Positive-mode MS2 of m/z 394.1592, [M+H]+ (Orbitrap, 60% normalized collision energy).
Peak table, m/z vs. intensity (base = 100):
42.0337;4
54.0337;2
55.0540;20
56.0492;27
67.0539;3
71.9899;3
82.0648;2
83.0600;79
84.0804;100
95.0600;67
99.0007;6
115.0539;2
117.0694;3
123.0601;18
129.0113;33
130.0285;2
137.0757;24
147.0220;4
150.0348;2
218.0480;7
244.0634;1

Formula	C19H24FN3O3S
Smiles	Cc1cc(CCC(=O)N2CCC(S(=O)(=O)c3nccn3C)CC2)ccc1F
